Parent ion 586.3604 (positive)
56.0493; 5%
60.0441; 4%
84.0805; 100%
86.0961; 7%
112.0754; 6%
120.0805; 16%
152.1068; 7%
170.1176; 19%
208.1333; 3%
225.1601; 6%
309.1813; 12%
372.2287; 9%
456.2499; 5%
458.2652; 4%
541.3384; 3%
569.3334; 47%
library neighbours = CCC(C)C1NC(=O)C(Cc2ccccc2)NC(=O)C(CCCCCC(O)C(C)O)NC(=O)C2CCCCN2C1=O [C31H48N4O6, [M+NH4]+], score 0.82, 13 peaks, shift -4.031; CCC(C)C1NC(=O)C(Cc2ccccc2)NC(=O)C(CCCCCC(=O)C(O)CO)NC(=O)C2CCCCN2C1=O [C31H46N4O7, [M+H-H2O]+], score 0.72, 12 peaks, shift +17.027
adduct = [M+NH4]+
formula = C31H44N4O6
neutral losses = H3N (ammonia from the adduct) to 569.3334
class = Amino acids, peptides, and analogues
smiles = CC(C)CC1NC(=O)C(Cc2ccccc2)NC(=O)C(CCCCCC(=O)C2CO2)NC(=O)C2CCCCN2C1=O
instrument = Orbitrap ID-X
collision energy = merged NCE 15/20/60
